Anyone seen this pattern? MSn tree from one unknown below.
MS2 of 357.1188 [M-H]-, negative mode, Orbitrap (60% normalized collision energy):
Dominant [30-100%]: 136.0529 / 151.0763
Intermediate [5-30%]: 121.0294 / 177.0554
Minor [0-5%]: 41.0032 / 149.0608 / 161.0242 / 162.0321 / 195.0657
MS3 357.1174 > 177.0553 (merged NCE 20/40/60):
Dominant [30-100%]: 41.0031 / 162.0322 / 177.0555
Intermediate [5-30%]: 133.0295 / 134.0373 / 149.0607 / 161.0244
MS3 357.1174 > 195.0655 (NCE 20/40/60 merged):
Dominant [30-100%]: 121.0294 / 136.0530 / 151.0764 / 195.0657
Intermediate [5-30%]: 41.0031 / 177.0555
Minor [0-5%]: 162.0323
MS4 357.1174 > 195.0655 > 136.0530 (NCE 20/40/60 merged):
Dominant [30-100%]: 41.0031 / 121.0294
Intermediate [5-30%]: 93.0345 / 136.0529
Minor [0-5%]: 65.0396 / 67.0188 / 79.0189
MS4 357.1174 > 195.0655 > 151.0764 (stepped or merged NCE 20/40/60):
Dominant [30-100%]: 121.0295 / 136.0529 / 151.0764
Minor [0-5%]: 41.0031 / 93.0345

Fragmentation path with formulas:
C16H21O9- -(C6H12O6)-> C10H9O3-
C16H21O9- -(C6H10O5)-> C10H11O4- -(C2H3O2)-> C8H8O2-
C16H21O9- -(C6H10O5)-> C10H11O4- -(CO2)-> C9H11O2-
Candidate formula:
C16H22O9
Compound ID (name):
3-(2-Glucosyloxy-4-Methoxyphenyl)propanoic acid
Proposed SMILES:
COc1ccc(CCC(=O)O)c(OC2OC(CO)C(O)C(O)C2O)c1
